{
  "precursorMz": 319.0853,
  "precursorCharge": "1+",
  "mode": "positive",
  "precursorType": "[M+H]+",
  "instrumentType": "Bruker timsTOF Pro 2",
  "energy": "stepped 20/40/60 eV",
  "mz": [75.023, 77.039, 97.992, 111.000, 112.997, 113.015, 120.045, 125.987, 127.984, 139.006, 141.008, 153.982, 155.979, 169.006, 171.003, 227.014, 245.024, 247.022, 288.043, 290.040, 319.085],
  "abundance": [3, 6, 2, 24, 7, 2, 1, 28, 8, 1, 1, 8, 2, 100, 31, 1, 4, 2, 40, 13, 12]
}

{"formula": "C16H15ClN2O3", "name": "5-chloro-2-methoxy-N-[3-(methylcarbamoyl)phenyl]benzamide", "smiles": "CNC(=O)c1cccc(NC(=O)c2cc(Cl)ccc2OC)c1"}
